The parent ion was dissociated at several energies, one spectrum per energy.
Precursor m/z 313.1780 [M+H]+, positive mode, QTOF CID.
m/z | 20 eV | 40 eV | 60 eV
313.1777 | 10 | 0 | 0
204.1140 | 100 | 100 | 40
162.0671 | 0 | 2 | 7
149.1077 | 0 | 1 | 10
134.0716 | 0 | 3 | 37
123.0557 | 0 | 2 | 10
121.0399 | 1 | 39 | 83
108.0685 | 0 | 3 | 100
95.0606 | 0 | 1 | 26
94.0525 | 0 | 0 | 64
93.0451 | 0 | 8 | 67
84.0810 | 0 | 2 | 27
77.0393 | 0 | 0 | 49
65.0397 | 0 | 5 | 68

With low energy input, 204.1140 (C11H14N3O+) is the prominent product ion; with high energy input, 108.0685 (C6H8N2+) is.
{"formula": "C16H20N6O", "smiles": "C1CC(Cn2cc(C3CC3)nn2)N(C(=O)c2ccnnc2C)C1"}
